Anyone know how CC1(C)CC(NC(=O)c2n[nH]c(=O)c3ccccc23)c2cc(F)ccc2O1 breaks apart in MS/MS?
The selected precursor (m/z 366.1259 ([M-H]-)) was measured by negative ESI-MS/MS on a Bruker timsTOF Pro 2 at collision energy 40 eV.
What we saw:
High (>30%): [136.021 145.041]
Mid (5-30%): [102.034 267.058]
Low (<5%): [138.036 366.126]
